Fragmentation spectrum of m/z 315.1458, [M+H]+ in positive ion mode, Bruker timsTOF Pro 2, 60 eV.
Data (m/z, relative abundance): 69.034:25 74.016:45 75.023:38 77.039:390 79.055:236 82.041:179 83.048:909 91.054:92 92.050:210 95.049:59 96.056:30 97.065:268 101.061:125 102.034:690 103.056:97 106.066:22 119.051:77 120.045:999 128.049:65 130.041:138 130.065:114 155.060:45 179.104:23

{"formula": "C16H18N4O3", "smiles": "N#Cc1ccccc1OCc1cn(CC2(O)CCCOC2)nn1"}
